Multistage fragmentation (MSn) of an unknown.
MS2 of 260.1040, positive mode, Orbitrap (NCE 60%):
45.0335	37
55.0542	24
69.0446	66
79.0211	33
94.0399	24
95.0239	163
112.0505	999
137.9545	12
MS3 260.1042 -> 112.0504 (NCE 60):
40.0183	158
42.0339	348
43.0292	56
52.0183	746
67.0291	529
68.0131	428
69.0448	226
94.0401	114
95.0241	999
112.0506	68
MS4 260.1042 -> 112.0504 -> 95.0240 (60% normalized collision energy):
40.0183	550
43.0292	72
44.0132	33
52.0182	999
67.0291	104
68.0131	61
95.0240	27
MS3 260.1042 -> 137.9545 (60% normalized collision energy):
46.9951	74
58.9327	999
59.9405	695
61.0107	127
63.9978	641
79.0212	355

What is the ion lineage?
C10H15FN3O4+ -(C6H9FO3)-> C4H6N3O+ -(H3N)-> C4H3N2O+
ADDUCT: [M+H]+
FORMULA: C10H14FN3O4
SMILES: c1cn(C2OC(CO)C(O)C2(C)F)c(=O)nc1N
